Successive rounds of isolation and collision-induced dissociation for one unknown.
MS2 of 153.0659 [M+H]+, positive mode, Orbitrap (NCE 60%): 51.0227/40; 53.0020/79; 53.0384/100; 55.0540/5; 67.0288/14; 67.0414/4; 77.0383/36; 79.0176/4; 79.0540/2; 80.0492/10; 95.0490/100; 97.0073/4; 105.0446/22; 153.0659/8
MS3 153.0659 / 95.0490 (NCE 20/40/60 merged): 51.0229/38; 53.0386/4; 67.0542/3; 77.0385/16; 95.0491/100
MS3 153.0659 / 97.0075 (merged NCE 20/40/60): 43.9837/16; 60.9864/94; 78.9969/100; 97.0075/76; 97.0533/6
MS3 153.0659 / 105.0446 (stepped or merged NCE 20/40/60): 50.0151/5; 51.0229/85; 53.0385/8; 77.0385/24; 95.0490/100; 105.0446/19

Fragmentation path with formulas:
C7H9N2O2+, minus CH2N2O gives C6H7O+
C7H9N2O2+, minus CH4O2 gives C6H5N2+
FORMULA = C7H8N2O2
SMILES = O=C(O)c1cc(C2CC2)[nH]n1
NAME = 3-cyclopropyl-1H-pyrazole-5-carboxylic acid
